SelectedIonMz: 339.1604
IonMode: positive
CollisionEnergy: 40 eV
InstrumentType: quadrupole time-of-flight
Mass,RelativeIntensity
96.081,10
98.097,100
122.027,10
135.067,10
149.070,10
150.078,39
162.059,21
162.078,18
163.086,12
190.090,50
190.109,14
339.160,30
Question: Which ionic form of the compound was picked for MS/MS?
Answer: [M+H]+
Question: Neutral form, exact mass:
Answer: 338.1525
Question: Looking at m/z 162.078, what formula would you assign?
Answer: C7H8N5+
Question: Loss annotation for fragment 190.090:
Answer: C6H7N5
Question: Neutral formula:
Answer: C14H22N6O2S
Question: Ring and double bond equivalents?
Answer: 7
Question: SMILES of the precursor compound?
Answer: CCS(=O)(=O)N1CCC(CNc2ncnc3c2cnn3C)CC1
